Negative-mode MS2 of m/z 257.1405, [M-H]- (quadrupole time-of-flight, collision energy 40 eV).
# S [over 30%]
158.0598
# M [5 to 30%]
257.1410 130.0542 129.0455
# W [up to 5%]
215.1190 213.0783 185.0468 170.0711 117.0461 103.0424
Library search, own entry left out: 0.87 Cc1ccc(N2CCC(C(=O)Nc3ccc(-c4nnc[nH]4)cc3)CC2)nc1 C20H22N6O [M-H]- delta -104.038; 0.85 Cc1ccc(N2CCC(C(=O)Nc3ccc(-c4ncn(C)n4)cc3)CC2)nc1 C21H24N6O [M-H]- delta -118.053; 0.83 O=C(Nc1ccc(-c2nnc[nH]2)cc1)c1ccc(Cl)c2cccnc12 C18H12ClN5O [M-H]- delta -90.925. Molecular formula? C14H18N4O. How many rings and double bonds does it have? 8. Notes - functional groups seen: amide, benzene ring. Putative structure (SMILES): [nH]1cnnc1-c1ccc(NC(=O)C(CC)CC)cc1. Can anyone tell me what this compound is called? 2-ethyl-N-[4-(4H-1,2,4-triazol-3-yl)phenyl]butanamide.
